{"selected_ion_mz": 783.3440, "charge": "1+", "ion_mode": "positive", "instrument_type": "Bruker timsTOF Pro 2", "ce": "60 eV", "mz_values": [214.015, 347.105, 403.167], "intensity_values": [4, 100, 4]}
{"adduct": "[2M+Na]+", "neutral_mass": "380.1770", "precursor_ion": "C38H56N4NaO8S2+", "fragments": "214.015 C6H9NNaO4S+", "formula": "C19H28N2O4S", "rdbe": "7", "groups": "ester; sulfonamide; benzene ring; piperidine", "smiles": "CC(C)(C)OC(=O)C1CCCN(S(=O)(=O)N2CCc3ccccc3C2)C1"}
